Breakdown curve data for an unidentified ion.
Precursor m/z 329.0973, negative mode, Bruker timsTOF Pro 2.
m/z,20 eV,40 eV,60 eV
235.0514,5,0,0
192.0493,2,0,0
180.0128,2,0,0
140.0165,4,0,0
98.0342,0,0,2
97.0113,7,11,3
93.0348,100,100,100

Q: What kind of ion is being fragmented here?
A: [M-H]-
Q: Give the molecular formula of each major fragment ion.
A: 97.0113 C5H5S-; 93.0348 C6H5O-
Q: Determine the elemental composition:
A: C17H18N2O3S
Q: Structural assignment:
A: Cc1ccc(C(=O)NCC(=O)N2CC(Oc3ccccc3)C2)s1
